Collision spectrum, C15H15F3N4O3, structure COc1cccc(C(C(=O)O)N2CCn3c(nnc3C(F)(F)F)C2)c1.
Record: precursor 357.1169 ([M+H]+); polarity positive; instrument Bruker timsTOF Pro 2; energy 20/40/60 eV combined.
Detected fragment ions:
# Tall [> 30 %]
357.118 [C15H16F3N4O3+], 193.070 [C6H8F3N4+]
# Medium [5–30 %]
109.065 [C7H9O+], 165.055 [C9H9O3+], 94.042, 137.060
# Short [≤ 5 %]
77.040, 311.112 [C14H14F3N4O+], 191.055 [C6H6F3N4+], 162.092 [C10H12NO+], 192.062, 121.066, 150.028 [C4H3F3N3+], 135.081, 138.028 [C3H3F3N3+], 313.128 [C14H16F3N4O+], 91.055
CCS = 176.3
